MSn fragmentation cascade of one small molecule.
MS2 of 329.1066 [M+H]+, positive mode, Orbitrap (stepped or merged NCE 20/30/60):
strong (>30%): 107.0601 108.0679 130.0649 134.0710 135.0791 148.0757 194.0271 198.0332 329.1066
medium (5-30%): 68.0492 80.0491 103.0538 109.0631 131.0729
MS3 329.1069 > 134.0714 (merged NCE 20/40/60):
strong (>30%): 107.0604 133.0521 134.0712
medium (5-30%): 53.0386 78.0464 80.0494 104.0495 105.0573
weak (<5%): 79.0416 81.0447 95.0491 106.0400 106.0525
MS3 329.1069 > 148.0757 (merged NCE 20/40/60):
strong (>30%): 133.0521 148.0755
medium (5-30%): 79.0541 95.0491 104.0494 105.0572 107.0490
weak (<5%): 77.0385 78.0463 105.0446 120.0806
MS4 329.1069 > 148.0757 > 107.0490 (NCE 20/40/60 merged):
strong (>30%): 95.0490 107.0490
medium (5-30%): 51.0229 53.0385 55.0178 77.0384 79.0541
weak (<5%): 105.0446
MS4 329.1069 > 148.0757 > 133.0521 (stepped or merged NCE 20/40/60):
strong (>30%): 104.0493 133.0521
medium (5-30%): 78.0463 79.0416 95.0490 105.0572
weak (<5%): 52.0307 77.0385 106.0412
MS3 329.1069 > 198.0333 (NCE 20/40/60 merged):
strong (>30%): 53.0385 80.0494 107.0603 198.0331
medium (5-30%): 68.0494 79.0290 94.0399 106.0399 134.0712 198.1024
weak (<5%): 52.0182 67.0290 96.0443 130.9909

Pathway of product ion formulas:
C16H17N4O2S+ -(C9H9NO2S)-> C7H8N3+
C16H17N4O2S+ -(C9H9N)-> C7H8N3O2S+
formula: C16H16N4O2S
smiles: Cn1ccc2cccc(S(=O)(=O)Nc3cnc(C4CC4)nc3)c21
